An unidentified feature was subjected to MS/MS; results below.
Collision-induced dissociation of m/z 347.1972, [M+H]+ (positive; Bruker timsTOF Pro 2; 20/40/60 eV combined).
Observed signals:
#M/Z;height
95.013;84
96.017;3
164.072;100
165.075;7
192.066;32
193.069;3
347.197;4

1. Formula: C19H26N2O4
2. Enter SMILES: c1ccc(C(=O)N2CCCC2C(=O)NC2CC(OCC)C23CCC3)o1
